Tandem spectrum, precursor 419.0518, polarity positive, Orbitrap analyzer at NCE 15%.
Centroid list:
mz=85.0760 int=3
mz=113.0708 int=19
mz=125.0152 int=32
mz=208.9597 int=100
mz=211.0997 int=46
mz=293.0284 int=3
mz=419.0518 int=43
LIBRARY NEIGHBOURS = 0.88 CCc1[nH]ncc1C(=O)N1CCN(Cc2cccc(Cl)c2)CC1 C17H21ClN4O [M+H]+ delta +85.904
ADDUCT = [M+H]+
FORMULA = C20H20BrClN2O
FRAGMENTS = 211.0997 C11H16ClN2+; 208.9597 C9H6BrO+; 125.0152 C7H6Cl+
GROUPS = amide, tertiary amine, benzene ring, piperazine, aryl chloride, aryl bromide
SMILES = O=C(C=Cc1ccc(Br)cc1)N1CCN(Cc2ccc(Cl)cc2)CC1
